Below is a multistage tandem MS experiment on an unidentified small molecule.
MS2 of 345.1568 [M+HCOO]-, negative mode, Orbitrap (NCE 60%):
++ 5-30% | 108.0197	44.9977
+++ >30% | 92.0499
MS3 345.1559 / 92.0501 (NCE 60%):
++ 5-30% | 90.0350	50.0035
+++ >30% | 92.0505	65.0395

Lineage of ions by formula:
C17H21N4O4-, minus C11H15N3O4 gives C6H6N-
Q: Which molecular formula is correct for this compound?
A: C16H20N4O2
Q: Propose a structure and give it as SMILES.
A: O=C(Nc1ccccc1)Nc1cnn(CC2CCOCC2)c1
